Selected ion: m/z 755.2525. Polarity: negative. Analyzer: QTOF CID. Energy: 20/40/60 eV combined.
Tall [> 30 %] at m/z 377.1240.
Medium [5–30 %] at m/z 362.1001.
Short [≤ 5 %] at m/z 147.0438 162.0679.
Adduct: [2M-H]-
Formula: C18H17F3N4O2
Smiles: Cc1cc(C(=O)NC(C)c2ccc(C(F)(F)F)cc2)c2c(=O)[nH]n(C)c2n1
